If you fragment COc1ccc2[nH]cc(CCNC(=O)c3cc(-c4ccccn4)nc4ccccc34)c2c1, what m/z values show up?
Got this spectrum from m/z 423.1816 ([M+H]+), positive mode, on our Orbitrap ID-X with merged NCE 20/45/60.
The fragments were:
[159.0675, 19]
[174.0912, 37] "C11H12NO+"
[205.0759, 55] "C14H9N2+"
[206.0836, 9] "C14H10N2+"
[233.0708, 18] "C15H9N2O+"
[250.0973, 14] "C15H12N3O+"
[262.0974, 6] "C16H12N3O+"
[423.1813, 100] "C26H23N4O2+"
